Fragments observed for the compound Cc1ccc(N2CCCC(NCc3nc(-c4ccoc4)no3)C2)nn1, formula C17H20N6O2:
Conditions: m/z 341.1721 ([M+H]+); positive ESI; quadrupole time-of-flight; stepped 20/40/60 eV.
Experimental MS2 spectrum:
WEAK (below 5%): 93.0452 [C5H5N2+] 95.0609 [C5H7N2+] 107.0608 [C6H7N2+] 147.0812 193.1451 [C10H17N4+] 248.1509 | MEDIUM (5-30%): 122.0717 [C6H8N3+] 134.0717 [C7H8N3+] 148.0873 [C8H10N3+] 205.1450 [C11H17N4+] | STRONG (above 30% of base peak): 176.1186 [C10H14N3+] 341.1726 [C17H21N6O2+]
